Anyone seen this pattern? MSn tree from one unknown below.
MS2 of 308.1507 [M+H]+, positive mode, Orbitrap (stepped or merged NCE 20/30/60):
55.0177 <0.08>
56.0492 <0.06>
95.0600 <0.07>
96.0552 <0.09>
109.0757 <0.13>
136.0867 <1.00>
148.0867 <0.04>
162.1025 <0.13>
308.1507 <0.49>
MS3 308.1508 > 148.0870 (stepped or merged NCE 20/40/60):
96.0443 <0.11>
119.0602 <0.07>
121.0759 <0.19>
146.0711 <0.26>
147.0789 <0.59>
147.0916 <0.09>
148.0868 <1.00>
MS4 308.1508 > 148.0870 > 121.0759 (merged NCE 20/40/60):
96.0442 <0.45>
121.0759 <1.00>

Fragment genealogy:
C17H18N5O+ -(C9H8N2O)-> C8H10N3+ -(CHN)-> C7H9N2+
FORMULA: C17H17N5O
SMILES: Cc1cnc(C)c(N2CC(c3nc(-c4ccccc4)no3)C2)n1
